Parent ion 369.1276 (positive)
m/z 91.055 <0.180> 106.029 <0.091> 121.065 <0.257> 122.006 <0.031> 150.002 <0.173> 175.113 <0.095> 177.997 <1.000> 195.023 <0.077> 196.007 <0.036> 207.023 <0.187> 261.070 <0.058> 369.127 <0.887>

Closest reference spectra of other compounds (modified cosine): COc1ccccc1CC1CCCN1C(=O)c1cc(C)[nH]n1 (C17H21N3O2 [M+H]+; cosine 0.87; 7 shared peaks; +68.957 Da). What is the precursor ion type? [M+H]+. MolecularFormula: C20H20N2O3S. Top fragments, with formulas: 177.997 C8H4NO2S+; 121.065 C8H9O+; 91.055 C7H7+. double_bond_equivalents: 12. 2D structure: COc1ccccc1CC1CCCN1C(=O)c1csc(-c2ccoc2)n1. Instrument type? Bruker timsTOF Pro 2. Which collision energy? stepped 20/40/60 eV. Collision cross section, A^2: 183.1.
